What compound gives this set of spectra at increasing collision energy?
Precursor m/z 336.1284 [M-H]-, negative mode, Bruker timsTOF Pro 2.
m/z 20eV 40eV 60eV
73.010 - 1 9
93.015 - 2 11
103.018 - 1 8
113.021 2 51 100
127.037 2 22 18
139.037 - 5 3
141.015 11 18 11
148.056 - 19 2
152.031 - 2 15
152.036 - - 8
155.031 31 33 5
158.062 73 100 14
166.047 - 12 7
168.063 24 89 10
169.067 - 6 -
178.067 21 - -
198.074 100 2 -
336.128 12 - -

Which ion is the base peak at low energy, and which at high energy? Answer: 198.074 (C10H10F2NO-) and 113.021 (C6H3F2-), respectively.
Determine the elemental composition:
C15H17F2N5O2
What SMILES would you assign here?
Cn1ncnc1CNC(=O)N1CCOC(c2ccc(F)c(F)c2)C1
